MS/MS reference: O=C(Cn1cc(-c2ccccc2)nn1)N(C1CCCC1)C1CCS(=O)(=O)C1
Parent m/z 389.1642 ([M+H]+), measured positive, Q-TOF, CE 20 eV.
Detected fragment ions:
peakList = {130.0659: 9, 136.0434: 4, 146.0275: 6, 148.0765: 15, 175.0876: 7, 176.0384: 16, 202.0899: 11, 244.1003: 7, 293.0957: 29, 321.1020: 10, 361.1585: 6, 389.1647: 100}
